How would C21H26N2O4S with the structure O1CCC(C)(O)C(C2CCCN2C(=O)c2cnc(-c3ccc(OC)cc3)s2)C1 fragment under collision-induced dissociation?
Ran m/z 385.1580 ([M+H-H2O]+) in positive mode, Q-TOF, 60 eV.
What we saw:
190.0327	100
133.0524	30
252.0479	10
218.0262	7
192.0289	5
163.0219	2
175.0103	2
Collision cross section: 193.4
